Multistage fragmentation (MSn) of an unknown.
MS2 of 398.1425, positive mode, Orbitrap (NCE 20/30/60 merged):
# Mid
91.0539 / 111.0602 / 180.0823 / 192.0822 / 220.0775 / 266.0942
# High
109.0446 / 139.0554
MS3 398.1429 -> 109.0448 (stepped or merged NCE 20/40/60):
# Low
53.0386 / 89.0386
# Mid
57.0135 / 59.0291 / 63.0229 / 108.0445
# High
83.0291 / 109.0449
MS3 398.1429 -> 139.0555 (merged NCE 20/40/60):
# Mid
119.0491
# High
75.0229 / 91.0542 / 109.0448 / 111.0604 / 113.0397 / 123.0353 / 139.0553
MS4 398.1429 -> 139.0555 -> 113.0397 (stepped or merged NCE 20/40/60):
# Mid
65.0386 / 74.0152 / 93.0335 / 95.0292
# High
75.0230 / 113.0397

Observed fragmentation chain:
C20H18F2N5O2+ -(C13H12FN5O2)-> C7H6F+
C20H18F2N5O2+ -(C12H10FN5O)-> C8H8FO+ -(C2H2)-> C6H6FO+
Ion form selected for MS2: [M+H]+. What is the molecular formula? C20H17F2N5O2. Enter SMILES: Cc1c(-c2nc(Cc3cccc(F)c3)no2)nnn1CCOc1ccc(F)cc1.
